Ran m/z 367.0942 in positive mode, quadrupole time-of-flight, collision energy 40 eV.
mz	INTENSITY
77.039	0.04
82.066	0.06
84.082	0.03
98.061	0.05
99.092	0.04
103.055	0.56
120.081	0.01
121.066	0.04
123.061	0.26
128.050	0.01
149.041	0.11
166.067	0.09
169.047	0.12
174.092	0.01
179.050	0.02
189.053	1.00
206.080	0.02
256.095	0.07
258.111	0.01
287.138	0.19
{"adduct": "[M+H]+", "formula": "C14H17F3N2O4S", "smiles": "CN1CCC(C(=O)NCCc2ccccc2OC(F)(F)F)S1(=O)=O", "name": "2-methyl-1,1-dioxo-N-{2-[2-(trifluoromethoxy)phenyl]ethyl}-1lambda6,2-thiazolidine-5-carboxamide"}
